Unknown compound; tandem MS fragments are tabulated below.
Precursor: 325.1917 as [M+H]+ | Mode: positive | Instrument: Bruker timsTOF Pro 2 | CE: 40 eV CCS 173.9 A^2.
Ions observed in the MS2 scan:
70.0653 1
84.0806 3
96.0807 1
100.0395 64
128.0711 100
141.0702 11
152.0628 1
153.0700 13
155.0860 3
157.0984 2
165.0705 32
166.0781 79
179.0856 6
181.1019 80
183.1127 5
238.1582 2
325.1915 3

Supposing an [M+H]+ ion, M works out to 325.1917 - 1.0073 = 324.1844 Da.
Even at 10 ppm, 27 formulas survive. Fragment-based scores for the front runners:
C11H26FN6O2P +1.6 ppm, 77%
C20H24N2O2 +2.0 ppm, 100%
C10H22F2N8O2 +3.2 ppm, 80%
C12H28N4O4S +4.0 ppm, 92%
The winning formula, C20H24N2O2, shows a +2.0 ppm deviation and RDBE 10.
Annotated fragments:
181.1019 C14H13+, loss of C6H12N2O2
166.0781 C13H10+, loss of C7H15N2O2
165.0705 C13H9+, loss of C7H16N2O2
128.0711 C6H10NO2+, loss of C14H15N
100.0395 C4H6NO2+, loss of C16H19N
Structural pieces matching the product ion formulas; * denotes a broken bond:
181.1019 *CCCC(*)c1cccc2ccccc12
166.0781 *CCC(*)c1cccc2ccccc12
165.0705 *CCC(*)c1cccc2ccccc12
128.0711 *CCCN1CCOC1=O
Verdict: O=C1OCCN1CCCN1CCCC1c1cccc2ccccc12 (formula C20H24N2O2).
